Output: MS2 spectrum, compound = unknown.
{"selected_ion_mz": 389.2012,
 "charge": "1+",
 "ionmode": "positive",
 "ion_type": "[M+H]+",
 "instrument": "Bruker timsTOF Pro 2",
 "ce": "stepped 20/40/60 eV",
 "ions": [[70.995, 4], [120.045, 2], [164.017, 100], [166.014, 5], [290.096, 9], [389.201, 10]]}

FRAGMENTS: 290.096 C14H16N3O2S+; 164.017 C8H6NOS+
FORMULA: C20H28N4O2S
RDBE: 9
GROUPS: tertiary amine, urea, piperidine, furan, thiazole
SMILES: O=C(NC1CCCCC1)NC1CCN(Cc2cnc(-c3ccco3)s2)CC1
NAME: 3-cyclohexyl-1-(1-{[2-(furan-2-yl)-1,3-thiazol-5-yl]methyl}piperidin-4-yl)urea
